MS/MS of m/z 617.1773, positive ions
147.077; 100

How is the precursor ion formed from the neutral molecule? [2M+Na]+. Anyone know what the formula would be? C13H16FN3O2S. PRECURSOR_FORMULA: C26H32F2N6NaO4S2+. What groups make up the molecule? sulfonamide; benzene ring; pyrazole; aryl fluoride. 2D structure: CCc1[nH]nc(NS(=O)(=O)Cc2ccc(F)cc2)c1C. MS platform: Bruker timsTOF Pro 2. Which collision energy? 60 eV. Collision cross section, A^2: 236.2.
